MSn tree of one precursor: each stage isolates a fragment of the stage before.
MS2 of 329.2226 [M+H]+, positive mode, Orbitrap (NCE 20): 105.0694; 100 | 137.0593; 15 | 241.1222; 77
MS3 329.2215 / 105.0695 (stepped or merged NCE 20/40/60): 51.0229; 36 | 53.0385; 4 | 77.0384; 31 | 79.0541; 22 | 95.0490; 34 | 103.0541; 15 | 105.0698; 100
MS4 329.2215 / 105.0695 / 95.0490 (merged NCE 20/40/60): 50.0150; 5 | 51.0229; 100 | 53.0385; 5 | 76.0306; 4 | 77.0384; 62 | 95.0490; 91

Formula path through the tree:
C20H29N2O2+, minus C12H20N2O2 gives C8H9+
Anyone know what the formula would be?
C20H28N2O2
Name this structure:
N-[2-(dimethylamino)ethyl]-N-[3-methoxy-4-(2-phenylethoxy)benzyl]amine
Proposed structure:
c1cc(OCCc2ccccc2)c(OC)cc1CNCCN(C)C
